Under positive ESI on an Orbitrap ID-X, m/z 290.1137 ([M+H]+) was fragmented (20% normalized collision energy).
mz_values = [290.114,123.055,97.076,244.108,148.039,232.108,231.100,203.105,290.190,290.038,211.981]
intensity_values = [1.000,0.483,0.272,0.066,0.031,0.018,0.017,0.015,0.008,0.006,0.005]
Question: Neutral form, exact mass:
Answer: 289.1063
Question: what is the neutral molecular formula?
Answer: C14H15N3O4
Question: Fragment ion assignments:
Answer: 244.108 C13H14N3O2+; 123.055 C6H7N2O+; 97.076 C5H9N2+
Question: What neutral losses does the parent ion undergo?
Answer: CH2O2 (formic acid (or H2O + CO)) to 244.108
Question: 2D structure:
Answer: Cc1cc(C(=O)Nc2cccc(OCC(=O)O)c2)n(C)n1
